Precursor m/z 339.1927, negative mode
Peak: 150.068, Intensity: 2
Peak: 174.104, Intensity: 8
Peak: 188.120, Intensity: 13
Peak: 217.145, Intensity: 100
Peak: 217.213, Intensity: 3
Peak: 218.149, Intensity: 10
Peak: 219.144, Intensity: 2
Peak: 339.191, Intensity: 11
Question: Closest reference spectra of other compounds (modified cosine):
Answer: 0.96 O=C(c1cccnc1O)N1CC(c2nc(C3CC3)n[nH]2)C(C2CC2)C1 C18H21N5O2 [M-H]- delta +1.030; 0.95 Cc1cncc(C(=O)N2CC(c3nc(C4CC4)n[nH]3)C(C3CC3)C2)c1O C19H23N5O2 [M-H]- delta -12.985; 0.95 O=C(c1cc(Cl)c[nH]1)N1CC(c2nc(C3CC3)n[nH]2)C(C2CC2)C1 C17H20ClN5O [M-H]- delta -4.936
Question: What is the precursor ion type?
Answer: [M-H]-
Question: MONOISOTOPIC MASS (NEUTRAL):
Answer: 340.2012
Question: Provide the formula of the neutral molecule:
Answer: C18H24N6O
Question: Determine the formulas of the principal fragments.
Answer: 217.145 C12H17N4-, 188.120 C11H14N3-, 174.104 C10H12N3-
Question: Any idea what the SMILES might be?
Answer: Cc1[nH]nc(C(=O)N2CC(c3nc(C4CC4)n[nH]3)C(C3CC3)C2)c1C
Question: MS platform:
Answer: Bruker timsTOF Pro 2
Question: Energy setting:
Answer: 40 eV
Question: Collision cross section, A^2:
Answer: 199.0
